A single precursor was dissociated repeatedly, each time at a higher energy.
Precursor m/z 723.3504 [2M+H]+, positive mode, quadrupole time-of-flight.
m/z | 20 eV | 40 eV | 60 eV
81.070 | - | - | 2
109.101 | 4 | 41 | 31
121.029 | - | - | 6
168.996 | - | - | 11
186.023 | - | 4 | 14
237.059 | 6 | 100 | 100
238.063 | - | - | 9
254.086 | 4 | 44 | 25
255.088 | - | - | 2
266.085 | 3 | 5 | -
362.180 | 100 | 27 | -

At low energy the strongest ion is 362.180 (C20H28NO3S+), but at high energy 237.059 (C12H13O3S+) outgrows it.
Neutral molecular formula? C20H27NO3S. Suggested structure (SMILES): O=C(NCC1(C2CC2)CCC1)c1ccc(S(=O)(=O)C2CCCC2)cc1. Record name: 4-(cyclopentanesulfonyl)-N-[(1-cyclopropylcyclobutyl)methyl]benzamide.
